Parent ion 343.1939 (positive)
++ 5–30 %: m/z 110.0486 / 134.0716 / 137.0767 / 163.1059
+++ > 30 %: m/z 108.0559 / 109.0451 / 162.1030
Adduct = [M+H]+
Formula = C19H23FN4O
Precursor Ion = C19H24FN4O+
Smiles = CC(Cc1ccccc1F)C(=O)NC1CCN(c2ncccn2)CC1
Instrument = Bruker timsTOF Pro 2
Collision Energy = 40 eV
Ccs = 172.8
